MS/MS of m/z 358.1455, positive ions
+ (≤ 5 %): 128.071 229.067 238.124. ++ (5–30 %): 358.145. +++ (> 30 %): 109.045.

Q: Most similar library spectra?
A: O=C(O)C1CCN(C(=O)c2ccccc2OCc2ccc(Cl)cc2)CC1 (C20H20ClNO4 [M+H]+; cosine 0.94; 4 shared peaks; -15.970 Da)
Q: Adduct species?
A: [M+H]+
Q: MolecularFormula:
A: C20H20FNO4
Q: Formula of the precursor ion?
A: C20H21FNO4+
Q: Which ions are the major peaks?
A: 229.067 C14H10FO2+; 128.071 C6H10NO2+; 109.045 C7H6F+
Q: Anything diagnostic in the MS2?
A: 109.045 = fluorobenzyl
Q: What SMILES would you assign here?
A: O=C(O)C1CCN(C(=O)c2ccccc2OCc2ccc(F)cc2)CC1
Q: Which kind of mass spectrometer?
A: Bruker timsTOF Pro 2
Q: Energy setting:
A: 20 eV
Q: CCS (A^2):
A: 181.9
